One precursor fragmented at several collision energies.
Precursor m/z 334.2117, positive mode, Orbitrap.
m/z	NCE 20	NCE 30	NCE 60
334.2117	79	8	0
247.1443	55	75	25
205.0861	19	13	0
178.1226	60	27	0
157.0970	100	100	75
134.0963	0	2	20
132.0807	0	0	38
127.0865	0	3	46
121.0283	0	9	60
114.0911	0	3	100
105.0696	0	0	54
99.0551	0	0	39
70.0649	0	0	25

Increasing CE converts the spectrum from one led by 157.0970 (C7H13N2O2+) to one led by 114.0911 (C6H12NO+).
Ion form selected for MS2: [M+H]+. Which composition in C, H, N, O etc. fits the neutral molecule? C18H27N3O3. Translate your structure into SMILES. C1COC(c2ccccc2)CN(C(=O)NCCN2CCOCC2)C1.
